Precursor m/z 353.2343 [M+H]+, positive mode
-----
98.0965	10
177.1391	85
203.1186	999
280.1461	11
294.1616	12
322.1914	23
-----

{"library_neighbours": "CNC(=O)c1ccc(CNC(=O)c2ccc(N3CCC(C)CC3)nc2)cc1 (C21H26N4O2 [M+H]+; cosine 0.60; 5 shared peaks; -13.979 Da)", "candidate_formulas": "C21H28N4O (+2.0 ppm), C20H32O5 (+5.8 ppm), C17H34ClFN2O2 (-6.4 ppm), C18H34F2O2S (+6.4 ppm), C21H33FOS (+9.7 ppm); 26 CHNOPSFCl formulas within 10 ppm", "formula": "C21H28N4O", "smiles": "CNCc1ccc(CNC(=O)c2ccc(N3CCC(C)CC3)nc2)cc1", "instrument": "Bruker timsTOF Pro 2", "collision_energy": "40 eV", "ccs": "194.3"}
